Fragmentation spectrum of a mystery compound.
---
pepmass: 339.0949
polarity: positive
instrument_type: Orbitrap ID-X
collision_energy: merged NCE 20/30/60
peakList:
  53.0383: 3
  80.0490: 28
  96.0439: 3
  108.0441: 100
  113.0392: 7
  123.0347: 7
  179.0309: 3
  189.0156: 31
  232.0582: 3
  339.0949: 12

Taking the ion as [M+H]+, the neutral mass is 339.0949 - 1.0073 = 338.0876 Da.
Got 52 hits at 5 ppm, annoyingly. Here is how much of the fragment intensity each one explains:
C16H13F3N2O3 -0.6 ppm, 100%
C14H18N4O2S2 +1.5 ppm, 100%
C11H19FN4O3S2 -1.9 ppm, 100%
C11H11FN8O4 -3.3 ppm, 100%
NOTE: C16H13F3N2O3 and C14H18N4O2S2 tie on coverage -> reporting C16H13F3N2O3 (-0.6 ppm, RDBE 10)
Explained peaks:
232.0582 C10H9F3NO2+, loss of C6H5NO
189.0156 C8H4F3O2+, loss of C8H10N2O
108.0441 C6H6NO+, loss of C10H8F3NO2
96.0439 C5H6NO+, loss of C11H8F3NO2
80.0490 C5H6N+, loss of C11H8F3NO3
Substructures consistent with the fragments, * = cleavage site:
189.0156 *C(=O)c1ccc(OC(F)(F)F)cc1
96.0439 *Oc1ncccc1*
80.0490 *c1cccnc1*
Best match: O=C(c1ccc(OC(F)(F)F)cc1)N1CCOc2ncccc2C1 [C16H13F3N2O3]
